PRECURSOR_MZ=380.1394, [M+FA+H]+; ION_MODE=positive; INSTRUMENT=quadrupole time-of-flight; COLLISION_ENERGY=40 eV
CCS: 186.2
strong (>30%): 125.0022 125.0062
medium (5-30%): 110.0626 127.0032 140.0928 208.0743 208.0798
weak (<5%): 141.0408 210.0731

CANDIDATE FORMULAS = C9H25Cl2N7S (-0.8 ppm), C15H19N5O2S (+2.1 ppm), C12H17F2N5O4 (+5.4 ppm), C17H17F2N3O2 (-6.7 ppm), C19H21ClFNO (-8.8 ppm); 57 CHNOPSFCl formulas within 10 ppm
FORMULA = C15H19N5O2S
PRECURSOR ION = C16H22N5O4S+
FRAGMENTS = 208.0798 C11H14NOS+; 125.0062 C6H5OS+
SMILES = Cc1csc(C(=O)N2CCC(n3cnc(C(N)=O)c3N)CC2)c1
